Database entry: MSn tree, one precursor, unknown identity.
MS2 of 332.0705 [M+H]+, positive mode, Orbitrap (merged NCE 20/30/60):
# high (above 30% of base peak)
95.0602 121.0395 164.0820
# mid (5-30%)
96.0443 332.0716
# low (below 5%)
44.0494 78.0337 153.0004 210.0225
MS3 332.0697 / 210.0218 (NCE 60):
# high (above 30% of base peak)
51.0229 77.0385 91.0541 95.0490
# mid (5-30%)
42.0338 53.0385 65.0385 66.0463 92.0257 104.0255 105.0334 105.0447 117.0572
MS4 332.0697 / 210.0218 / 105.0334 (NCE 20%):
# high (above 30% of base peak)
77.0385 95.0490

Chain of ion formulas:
C15H14N3O4S+, minus C6H6N2O gives C9H8NO3S+
formula	C15H13N3O4S
class	Organoheterocyclic compounds > Benzothiazines
smiles	c1ccnc(NC(=O)C2=C(O)c3ccccc3S(=O)(=O)N2C)c1
name	piroxicam
